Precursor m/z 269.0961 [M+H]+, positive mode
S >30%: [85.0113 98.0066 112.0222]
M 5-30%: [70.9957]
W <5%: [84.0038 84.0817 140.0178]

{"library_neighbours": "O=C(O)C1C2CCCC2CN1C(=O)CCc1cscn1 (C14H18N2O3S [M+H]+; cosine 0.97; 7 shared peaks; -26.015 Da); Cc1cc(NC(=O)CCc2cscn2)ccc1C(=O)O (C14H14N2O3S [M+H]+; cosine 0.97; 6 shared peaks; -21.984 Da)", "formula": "C12H16N2O3S", "precursor_ion": "C12H17N2O3S+", "fragments": "140.0178 C6H6NOS+; 112.0222 C5H6NS+; 98.0066 C4H4NS+; 84.0817 C5H10N+", "diagnostic_ions": "84.0817 = tetrahydropyridinium (piperidine type)", "rdbe": "6", "smiles": "O=C(O)C1CCCN(C(=O)CCc2cscn2)C1", "instrument": "Bruker timsTOF Pro 2", "collision_energy": "60 eV", "ccs": "156.8"}
